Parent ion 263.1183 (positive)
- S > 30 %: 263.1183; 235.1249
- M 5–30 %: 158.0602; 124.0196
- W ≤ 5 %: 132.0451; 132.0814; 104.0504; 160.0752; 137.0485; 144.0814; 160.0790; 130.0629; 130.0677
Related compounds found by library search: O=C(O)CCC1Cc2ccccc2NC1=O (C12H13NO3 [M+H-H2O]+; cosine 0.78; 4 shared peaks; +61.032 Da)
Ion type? [M+H-CH3OH]+
Exact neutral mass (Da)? 294.1380
What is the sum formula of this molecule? C15H19FN2O3
MS2 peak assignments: 235.1249 C13H16FN2O+, 124.0196 C6H3FNO+
What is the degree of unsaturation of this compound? 7
Candidate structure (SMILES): O=C(OC)C1(N(C)C(=O)c2cncc(F)c2)CCCCC1
MS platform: Bruker timsTOF Pro 2
CE: 20 eV
Collision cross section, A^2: 157.6
